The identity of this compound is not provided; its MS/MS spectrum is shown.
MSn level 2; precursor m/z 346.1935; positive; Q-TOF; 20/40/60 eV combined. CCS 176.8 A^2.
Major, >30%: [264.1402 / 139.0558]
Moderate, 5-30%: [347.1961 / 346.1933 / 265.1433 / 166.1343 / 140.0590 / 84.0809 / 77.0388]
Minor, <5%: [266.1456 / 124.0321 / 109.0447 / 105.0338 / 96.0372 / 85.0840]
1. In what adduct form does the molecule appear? [M+H]+
2. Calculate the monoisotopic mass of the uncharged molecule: 345.1853
3. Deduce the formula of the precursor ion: C19H25FN3O2+
4. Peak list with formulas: 264.1402 C15H19FNO2+, 139.0558 C8H8FO+, 84.0809 C5H10N+
5. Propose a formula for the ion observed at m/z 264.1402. C15H19FNO2+
6. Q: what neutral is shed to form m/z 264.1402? C4H6N2
7. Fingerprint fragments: 77.0388 = phenyl
8. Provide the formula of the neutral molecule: C19H24FN3O2
9. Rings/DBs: 9
10. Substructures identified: amide, methoxy, benzene ring, pyrrolidine, pyrazole, aryl fluoride
11. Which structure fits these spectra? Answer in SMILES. COc1ccc(CCC(=O)N2CCCC2Cn2cc(C)cn2)cc1F
12. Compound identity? 3-(3-fluoro-4-methoxyphenyl)-1-{2-[(4-methyl-1H-pyrazol-1-yl)methyl]pyrrolidin-1-yl}propan-1-one
